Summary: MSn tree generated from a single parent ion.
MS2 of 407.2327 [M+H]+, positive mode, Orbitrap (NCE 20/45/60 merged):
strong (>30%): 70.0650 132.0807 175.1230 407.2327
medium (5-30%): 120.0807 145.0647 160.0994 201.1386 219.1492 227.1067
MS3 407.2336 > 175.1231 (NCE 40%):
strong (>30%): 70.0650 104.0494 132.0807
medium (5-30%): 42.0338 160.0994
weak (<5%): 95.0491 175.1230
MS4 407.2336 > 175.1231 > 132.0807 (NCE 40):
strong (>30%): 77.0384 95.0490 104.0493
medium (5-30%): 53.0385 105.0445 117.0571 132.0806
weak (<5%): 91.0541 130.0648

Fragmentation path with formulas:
C25H31N2O3+ -(C14H16O3)-> C11H15N2+ -(C2H5N)-> C9H10N+
Formula	C25H30N2O3
Smiles	OC(COc1ccc2oc3c(c2c1)CCCC3)CN1CCN(c2ccccc2)CC1
